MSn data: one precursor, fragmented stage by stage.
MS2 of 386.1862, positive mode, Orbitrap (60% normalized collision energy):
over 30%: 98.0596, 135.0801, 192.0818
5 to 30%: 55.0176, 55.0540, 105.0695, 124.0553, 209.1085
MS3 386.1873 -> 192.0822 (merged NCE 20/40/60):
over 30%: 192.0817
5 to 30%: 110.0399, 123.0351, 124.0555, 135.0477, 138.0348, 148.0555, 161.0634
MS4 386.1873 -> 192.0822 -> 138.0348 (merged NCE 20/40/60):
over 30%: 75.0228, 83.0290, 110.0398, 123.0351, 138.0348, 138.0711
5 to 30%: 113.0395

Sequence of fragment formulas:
C21H25FN3O3+ -(C10H14N2O2)-> C11H11FNO+ -(C4H6)-> C7H5FNO+
adduct: [M+H]+
formula: C21H24FN3O3
smiles: c1cc(CCNC(=O)NCC2CC(=O)N(c3ccc(F)cc3)C2)ccc1OC
